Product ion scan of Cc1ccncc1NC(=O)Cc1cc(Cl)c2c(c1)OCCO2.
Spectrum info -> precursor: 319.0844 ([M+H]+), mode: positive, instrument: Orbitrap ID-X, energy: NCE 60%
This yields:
# DOMINANT (above 30% of base peak)
109.0758 135.0551
# INTERMEDIATE (5-30%)
82.0648 107.0601 110.0598 183.0209
# MINOR (below 5%)
108.0680
